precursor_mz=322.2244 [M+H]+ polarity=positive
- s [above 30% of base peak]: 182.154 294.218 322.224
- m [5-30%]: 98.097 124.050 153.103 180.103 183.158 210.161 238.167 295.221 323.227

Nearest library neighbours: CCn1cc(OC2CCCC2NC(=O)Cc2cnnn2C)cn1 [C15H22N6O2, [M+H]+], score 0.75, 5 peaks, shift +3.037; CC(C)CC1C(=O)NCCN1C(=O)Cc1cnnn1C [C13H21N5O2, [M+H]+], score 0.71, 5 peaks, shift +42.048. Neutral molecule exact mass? 321.2165. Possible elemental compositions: C16H27N5O2 (+2.0 ppm), C14H32N3O3P (-3.1 ppm), C15H32ClN3O2 (-3.7 ppm), C15H31NO6 (+6.2 ppm), C14H26F3N5 (+9.6 ppm); 10 CHNOPSFCl formulas within 10 ppm. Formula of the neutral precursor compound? C16H27N5O2. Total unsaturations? 6. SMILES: C(=O)(Cc1cnnn1C)N1C(C)CN(C(=O)C(C)(C)C)CC1C. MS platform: Bruker timsTOF Pro 2. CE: stepped 20/40/60 eV. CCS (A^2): 175.0.
